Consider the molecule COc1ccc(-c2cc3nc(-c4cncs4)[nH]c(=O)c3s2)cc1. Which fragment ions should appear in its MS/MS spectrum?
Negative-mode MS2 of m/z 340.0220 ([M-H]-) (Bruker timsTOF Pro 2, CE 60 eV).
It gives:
strong (>30%): 263.0165 297.0050
medium (5-30%): 234.0137 291.0119 292.0189 324.9991 [C15H7N3O2S2-]
weak (<5%): 235.0207 252.0239
CCS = 182.3
